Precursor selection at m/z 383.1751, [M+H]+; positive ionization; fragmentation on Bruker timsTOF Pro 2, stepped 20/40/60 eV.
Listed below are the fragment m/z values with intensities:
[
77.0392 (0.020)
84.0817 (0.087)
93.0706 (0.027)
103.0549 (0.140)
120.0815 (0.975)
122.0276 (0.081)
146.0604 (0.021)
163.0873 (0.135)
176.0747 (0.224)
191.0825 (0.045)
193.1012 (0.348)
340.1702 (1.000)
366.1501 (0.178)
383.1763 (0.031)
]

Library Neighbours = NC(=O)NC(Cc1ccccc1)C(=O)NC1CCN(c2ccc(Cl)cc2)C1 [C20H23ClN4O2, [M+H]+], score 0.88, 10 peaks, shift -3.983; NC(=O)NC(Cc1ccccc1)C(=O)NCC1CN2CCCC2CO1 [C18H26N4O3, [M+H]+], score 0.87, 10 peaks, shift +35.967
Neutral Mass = 382.1675
Formula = C17H26N4O4S
Smiles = CCS(=O)(=O)N1CCC(NC(=O)C(Cc2ccccc2)NC(N)=O)CC1
